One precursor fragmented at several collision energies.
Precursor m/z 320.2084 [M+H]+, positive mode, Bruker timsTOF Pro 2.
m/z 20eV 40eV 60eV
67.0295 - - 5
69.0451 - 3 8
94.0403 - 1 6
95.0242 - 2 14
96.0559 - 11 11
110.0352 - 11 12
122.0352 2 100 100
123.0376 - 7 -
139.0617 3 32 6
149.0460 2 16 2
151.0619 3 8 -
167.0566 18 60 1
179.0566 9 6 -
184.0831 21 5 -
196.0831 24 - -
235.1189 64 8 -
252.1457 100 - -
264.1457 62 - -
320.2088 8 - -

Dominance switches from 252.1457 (C11H18N5O2+) to 122.0352 (C5H4N3O+) across the collision energy range.
Anyone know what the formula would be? C16H25N5O2
SMILES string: CC(C)=CCNC(=O)Nc1cnn(CC(=O)NC2CCCC2)c1
